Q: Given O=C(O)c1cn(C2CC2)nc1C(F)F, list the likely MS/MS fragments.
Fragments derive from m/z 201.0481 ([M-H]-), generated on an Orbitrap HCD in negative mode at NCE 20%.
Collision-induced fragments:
117.0270 [61] (C4H3F2N2-); 117.0458 [9] (C7H5N2-); 137.0520 [12] (C7H6FN2-); 157.0582 [100] (C7H7F2N2-); 201.0480 [17] (C8H7F2N2O2-)
